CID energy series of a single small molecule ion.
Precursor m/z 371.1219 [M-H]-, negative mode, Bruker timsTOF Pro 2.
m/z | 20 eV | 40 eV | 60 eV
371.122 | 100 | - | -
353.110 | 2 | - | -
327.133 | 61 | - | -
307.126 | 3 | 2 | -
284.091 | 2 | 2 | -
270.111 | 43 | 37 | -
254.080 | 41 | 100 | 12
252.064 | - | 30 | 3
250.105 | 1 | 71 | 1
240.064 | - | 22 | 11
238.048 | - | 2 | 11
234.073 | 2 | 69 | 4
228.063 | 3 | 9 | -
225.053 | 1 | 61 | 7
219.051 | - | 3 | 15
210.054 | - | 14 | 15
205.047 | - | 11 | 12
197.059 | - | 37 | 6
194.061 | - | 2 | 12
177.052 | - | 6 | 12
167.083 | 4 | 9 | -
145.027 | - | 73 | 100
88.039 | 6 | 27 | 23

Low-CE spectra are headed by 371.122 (C17H18F3N2O4-); high-CE spectra are headed by 145.027 (C7H4F3-).
1. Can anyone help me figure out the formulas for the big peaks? 327.133 C16H18F3N2O2-; 270.111 C14H15F3NO-; 254.080 C13H11F3NO-; 252.064 C13H9F3NO-; 250.105 C14H14F2NO-; 240.064 C12H9F3NO-; 238.048 C12H7F3NO-; 234.073 C13H10F2NO-
2. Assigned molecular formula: C17H19F3N2O4
3. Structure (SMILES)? CN(CC(=O)O)C(=O)C1CCC(=O)N(C)C1c1ccc(C(F)(F)F)cc1
4. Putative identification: 2-(N-methyl-1-{1-methyl-6-oxo-2-[4-(trifluoromethyl)phenyl]piperidin-3-yl}formamido)acetic acid
